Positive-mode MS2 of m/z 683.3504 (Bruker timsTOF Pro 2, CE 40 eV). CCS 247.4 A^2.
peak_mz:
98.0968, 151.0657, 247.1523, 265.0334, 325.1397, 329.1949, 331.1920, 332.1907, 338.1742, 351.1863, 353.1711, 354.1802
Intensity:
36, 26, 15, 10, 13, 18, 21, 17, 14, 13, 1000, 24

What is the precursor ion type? [2M+Na]+. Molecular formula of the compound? C16H22N6O2. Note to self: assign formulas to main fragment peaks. 98.0968 C6H12N+. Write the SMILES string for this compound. n1cc(NC(=O)N2CCCCCC2c2noc(C)n2)cnc1CC.
